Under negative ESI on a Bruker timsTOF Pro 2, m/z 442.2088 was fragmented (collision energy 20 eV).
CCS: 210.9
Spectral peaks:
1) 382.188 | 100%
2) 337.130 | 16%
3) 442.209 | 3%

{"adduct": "[M+HCOO]-", "candidate_formulas": "C21H27N5O3 (-2.0 ppm), C14H32FN7OS2 (+3.1 ppm), C15H32ClN5O5 (+3.5 ppm), C15H29F2N5O5 (-7.7 ppm), C14H29F2N7O2S (+8.7 ppm); 55 CHNOPSFCl formulas within 10 ppm", "formula": "C21H27N5O3", "fragments": "382.188 C20H24N5O3-; 337.130 C18H17N4O3-", "smiles": "COc1cccc(CN(CCN(C)C)C(=O)c2cnc3c(cnn3C)c2OC)c1"}
